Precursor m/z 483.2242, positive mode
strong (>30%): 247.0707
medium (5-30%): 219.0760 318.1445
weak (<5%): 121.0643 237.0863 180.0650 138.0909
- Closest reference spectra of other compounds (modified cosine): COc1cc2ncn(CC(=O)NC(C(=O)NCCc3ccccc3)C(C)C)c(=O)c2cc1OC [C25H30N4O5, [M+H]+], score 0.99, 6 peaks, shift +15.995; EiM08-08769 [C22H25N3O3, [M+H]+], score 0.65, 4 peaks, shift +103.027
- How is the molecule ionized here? [M+H]+
- Formula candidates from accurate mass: C25H30N4O6 (+0.8 ppm), C20H39ClF4N2S2 (-2.1 ppm), C13H33F3N10O2S2 (-2.5 ppm), C15H36FN4O10P (+3.3 ppm), C26H31FN4O2S (+3.6 ppm); 124 CHNOPSFCl formulas within 5 ppm
- Assigned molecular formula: C25H30N4O6
- Fragment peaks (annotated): 318.1445 C16H20N3O4+; 247.0707 C12H11N2O4+; 219.0760 C11H11N2O3+
- Proposed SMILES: COc1cc2ncn(CC(=O)NC(C(=O)NCCc3ccc(O)cc3)C(C)C)c(=O)c2cc1OC
- MS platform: Orbitrap ID-X
- CE: NCE 30%
